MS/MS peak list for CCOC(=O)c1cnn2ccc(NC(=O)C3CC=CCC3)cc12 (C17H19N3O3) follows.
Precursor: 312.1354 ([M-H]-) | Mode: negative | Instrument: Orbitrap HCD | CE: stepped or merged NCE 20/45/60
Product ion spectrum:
mz,Rel. Int.,assignment
41.9980,30,CNO-
131.0481,84,C7H5N3-
132.0560,57,C7H6N3-
204.0768,162,C10H10N3O2-
230.0558,23,C11H8N3O3-
284.1026,29,C15H14N3O3-
312.1352,1000,C17H18N3O3-
